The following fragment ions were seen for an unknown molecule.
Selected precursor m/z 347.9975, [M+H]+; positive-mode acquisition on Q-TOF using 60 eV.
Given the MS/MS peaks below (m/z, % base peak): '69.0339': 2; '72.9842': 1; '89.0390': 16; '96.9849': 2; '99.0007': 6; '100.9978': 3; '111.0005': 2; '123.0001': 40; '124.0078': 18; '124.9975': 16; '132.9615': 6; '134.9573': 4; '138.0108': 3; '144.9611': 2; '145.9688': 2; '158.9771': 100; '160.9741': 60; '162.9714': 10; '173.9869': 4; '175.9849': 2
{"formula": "C12H11Cl2N3O3S", "smiles": "N(c1noc(C2CC2)n1)S(=O)(=O)Cc1ccc(Cl)c(Cl)c1"}
